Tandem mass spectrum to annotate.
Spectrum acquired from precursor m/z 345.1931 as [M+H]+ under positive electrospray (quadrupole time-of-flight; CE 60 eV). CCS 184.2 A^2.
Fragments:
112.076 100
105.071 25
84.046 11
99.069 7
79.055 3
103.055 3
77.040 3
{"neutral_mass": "344.1848", "fragments": "112.076 C6H10NO+; 105.071 C8H9+; 84.046 C4H6NO+", "diagnostic_ions": "77.040 = phenyl", "formula": "C18H24N4O3", "groups": "amide, tertiary amine, benzene ring, morpholine", "smiles": "Cc1ccc(CNC(=O)CN2CCOC(C)C2c2nc(C)no2)cc1"}
